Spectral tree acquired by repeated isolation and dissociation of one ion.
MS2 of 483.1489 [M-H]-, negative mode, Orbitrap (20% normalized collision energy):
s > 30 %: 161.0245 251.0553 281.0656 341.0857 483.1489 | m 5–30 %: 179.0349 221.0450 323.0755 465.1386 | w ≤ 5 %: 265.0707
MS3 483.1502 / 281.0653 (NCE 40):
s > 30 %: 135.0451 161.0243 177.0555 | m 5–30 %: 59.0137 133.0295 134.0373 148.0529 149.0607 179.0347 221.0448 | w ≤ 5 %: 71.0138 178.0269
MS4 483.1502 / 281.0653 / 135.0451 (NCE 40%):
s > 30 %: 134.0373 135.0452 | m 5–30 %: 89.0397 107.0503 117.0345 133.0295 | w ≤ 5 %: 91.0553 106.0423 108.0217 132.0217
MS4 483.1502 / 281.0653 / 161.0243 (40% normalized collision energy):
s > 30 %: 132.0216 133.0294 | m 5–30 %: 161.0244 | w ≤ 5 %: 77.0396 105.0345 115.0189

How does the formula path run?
C22H27O12-, minus C9H14O5 gives C13H13O7-, minus C5H6O5 gives C8H7O2-
C22H27O12-, minus C9H14O5 gives C13H13O7-, minus C4H8O4 gives C9H5O3-
Q: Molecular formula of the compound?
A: C22H28O12
Q: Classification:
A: Phenylpropanoids and polyketides > Cinnamic acids and derivatives > Hydroxycinnamic acids and derivatives
Q: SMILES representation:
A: CC(COC1OC(COC(=O)C=Cc2ccc(O)c(O)c2)C(O)C(O)C1O)C1(O)COC(=O)C1
